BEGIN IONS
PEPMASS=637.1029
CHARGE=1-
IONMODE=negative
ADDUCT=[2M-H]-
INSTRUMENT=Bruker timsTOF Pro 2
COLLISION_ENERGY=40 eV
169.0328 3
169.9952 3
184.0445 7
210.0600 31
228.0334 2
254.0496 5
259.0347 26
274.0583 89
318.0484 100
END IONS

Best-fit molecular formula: C12H17NO5S2. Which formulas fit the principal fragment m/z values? 274.0583 C11H16NO3S2-; 254.0496 C11H12NO4S-; 210.0600 C10H12NO2S-; 184.0445 C8H10NO2S-; 169.0328 C8H9O2S-. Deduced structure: Cc1ccc(S(=O)(=O)NCCS(C)=O)c(C)c1C(=O)O.
